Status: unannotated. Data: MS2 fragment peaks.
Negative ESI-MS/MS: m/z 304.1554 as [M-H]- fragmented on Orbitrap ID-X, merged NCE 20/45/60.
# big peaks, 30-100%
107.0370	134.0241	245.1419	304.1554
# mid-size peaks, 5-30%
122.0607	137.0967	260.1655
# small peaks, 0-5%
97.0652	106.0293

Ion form [M-H]-; neutral M computed as 304.1554 + 1.0073 = 305.1627.
At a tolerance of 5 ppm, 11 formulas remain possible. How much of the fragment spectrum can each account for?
C17H23NO4 -0.1 ppm, 100%
C10H23N7O2S -2.4 ppm, 68%
C14H24FNO5 -3.8 ppm, 67%
Fragment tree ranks C17H23NO4 first (-0.1 ppm, RDBE 7).
How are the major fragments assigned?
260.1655 C16H22NO2-, loss of carbon dioxide (CO2)
245.1419 C15H19NO2-, loss of C2H3O2
137.0967 C9H13O-, loss of C8H9NO3
134.0241 C7H4NO2-, loss of C10H18O2
122.0607 C7H8NO-, loss of C10H14O3
107.0370 C6H5NO-, loss of C11H17O3
The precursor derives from 3-[(4-Methoxyanilino)carbonyl]-1,2,2-trimethylcyclopentanecarboxylic acid (C17H23NO4), SMILES COc1ccc(NC(=O)C2CCC(C)(C(=O)O)C2(C)C)cc1.
